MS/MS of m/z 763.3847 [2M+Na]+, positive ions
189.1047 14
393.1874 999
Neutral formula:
C18H25F3N4O
Does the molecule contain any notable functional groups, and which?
amide; tertiary amine; pyridine; piperidine; piperazine; trifluoromethyl
Enter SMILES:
CC1CN(C(=O)c2cccnc2N2CCCCC2)CCN1CC(F)(F)F
Best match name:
2-methyl-4-[2-(piperidin-1-yl)pyridine-3-carbonyl]-1-(2,2,2-trifluoroethyl)piperazine
Which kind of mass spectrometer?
Bruker timsTOF Pro 2
Which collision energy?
stepped 20/40/60 eV
CCS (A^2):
270.9
